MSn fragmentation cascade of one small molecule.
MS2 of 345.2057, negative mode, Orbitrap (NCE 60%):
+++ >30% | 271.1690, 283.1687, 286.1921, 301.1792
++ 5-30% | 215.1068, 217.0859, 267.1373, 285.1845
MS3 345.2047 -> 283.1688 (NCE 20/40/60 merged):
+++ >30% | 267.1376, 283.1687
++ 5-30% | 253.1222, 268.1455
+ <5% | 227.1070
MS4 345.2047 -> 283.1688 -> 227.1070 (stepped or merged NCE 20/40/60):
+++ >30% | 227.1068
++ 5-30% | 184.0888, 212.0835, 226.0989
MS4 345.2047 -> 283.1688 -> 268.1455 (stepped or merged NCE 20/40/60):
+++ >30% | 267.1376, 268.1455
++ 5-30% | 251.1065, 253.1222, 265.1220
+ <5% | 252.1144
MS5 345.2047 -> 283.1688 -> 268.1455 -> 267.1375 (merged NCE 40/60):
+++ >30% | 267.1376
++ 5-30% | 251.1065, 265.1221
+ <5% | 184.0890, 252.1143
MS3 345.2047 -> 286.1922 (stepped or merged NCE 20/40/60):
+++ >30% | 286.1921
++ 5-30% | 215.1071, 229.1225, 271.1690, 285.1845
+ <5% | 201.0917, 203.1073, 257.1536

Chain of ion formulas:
C21H29O4- -(C2H6O2)-> C19H23O2- -(C4H8)-> C15H15O2-
C21H29O4- -(C2H6O2)-> C19H23O2- -(CH3)-> C18H20O2- -(H)-> C18H19O2-
C21H29O4- -(C2H3O2)-> C19H26O2-
Precursor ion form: [M-H]-
Best-fit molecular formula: C21H30O4
Molecule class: Diterpenoids
Which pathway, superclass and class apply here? Terpenoids > Diterpenoids > Abietane diterpenoids
Common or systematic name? 12-O-Methylcarnosic acid
Molecular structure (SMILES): COc1c(C(C)C)cc2c(c1O)C1(C(=O)O)CCCC(C)(C)C1CC2
